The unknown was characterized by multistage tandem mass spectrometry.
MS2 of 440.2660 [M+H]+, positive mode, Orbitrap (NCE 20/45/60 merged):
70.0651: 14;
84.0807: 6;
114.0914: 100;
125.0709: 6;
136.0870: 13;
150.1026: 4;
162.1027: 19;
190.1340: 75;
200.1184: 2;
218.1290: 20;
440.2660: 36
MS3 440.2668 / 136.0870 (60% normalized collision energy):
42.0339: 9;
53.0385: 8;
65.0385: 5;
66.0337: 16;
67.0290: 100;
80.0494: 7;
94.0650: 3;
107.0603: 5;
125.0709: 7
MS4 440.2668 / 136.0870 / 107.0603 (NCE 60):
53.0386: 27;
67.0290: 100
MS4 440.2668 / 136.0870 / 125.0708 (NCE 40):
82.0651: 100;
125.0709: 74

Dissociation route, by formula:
C24H34N5O3+, minus C17H24N2O3 gives C7H10N3+, minus CH3N gives C6H7N2+
formula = C24H33N5O3
smiles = Cc1cc(C)nc(N2CCCC(C(=O)Nc3ccccc3OCCN3CCOCC3)C2)n1
name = EiM08-38574
